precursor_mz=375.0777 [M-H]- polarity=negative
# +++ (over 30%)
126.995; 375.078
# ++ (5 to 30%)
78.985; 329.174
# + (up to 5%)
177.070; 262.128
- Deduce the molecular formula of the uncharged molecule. C15H21ClN2O5S
- Groups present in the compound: carboxylic acid; tertiary amine; sulfonamide; benzene ring; piperazine; aryl chloride
- Output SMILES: CC1CN(CCOc2ccc(C(=O)O)cc2Cl)CCN1S(C)(=O)=O
- Instrument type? Bruker timsTOF Pro 2
- CE: stepped 20/40/60 eV
- Collision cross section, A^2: 200.7
